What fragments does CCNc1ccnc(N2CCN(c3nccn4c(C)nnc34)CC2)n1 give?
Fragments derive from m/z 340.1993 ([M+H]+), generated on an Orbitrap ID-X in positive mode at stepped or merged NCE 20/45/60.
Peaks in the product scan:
340.199 : 100 C16H22N9+
165.113 : 66 C8H13N4+
176.093 : 36 C8H10N5+
135.066 : 13 C6H7N4+
191.129 : 11 C10H15N4+
137.082 : 9 C6H9N4+
108.055 : 5 C5H6N3+
202.109 : 3 C10H12N5+
94.040 : 3 C4H4N3+
69.045 : 3
95.060 : 3
163.098 : 2 C8H11N4+
122.071 : 2 C6H8N3+
